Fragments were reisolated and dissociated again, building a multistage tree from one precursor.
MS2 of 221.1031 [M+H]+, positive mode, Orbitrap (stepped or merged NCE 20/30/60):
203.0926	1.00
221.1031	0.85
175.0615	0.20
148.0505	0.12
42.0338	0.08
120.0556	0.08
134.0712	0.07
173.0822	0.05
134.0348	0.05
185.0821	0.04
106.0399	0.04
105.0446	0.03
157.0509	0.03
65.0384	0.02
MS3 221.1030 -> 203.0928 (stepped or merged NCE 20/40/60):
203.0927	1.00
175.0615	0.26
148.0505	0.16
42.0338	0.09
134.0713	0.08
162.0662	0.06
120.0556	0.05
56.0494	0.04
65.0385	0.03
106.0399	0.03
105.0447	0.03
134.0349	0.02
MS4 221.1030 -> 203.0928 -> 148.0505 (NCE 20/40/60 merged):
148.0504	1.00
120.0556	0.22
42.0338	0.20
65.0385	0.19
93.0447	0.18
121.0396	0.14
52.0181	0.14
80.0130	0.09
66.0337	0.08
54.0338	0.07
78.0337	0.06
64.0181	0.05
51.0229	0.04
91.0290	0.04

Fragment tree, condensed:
C10H13N4O2+ -(H2O)-> C10H11N4O+ -(C3H5N)-> C7H6N3O+
formula: C10H12N4O2
smiles: Cn1cc(C(=O)O)c(-c2cnn(CC)c2)n1
